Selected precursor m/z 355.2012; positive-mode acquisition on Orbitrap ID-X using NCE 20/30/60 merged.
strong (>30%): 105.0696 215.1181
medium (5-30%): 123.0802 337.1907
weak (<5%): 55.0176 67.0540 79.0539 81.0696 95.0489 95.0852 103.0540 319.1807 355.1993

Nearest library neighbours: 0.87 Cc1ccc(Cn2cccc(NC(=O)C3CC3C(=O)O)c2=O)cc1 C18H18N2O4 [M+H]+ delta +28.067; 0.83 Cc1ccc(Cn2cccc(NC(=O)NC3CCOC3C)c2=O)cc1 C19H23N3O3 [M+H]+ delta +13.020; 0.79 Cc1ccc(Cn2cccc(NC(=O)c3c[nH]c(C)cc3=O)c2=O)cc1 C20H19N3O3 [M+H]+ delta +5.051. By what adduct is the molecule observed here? [M+H]+. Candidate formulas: C21H26N2O3 (-1.2 ppm), C15H27N6O2P (+1.7 ppm), C13H28ClFN6O2 (-2.0 ppm), C14H23FN8O2 (+3.2 ppm), C15H32Cl2N4O (-3.9 ppm); 20 CHNOPSFCl formulas within 5 ppm. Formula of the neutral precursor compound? C21H26N2O3. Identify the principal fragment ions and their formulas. 337.1907 C21H25N2O2+; 215.1181 C13H15N2O+; 123.0802 C8H11O+; 105.0696 C8H9+; 95.0852 C7H11+; 79.0539 C6H7+. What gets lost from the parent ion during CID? H2O (water) to 337.1907. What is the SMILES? Cc1ccc(Cn2cccc(NC(=O)CC3(O)CCCCC3)c2=O)cc1.
